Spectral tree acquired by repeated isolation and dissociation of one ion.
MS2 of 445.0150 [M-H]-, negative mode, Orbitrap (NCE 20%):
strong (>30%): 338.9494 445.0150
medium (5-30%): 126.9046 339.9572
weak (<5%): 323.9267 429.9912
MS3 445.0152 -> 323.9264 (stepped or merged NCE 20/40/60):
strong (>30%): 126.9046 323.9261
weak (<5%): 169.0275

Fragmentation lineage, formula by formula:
C18H14IN4O2- -(C8H11N)-> C10H3IN3O2-
Formula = C18H15IN4O2
Smiles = COc1cc2c(cc1I)ncc1[nH]c(=O)n(C(C)c3ccccn3)c12
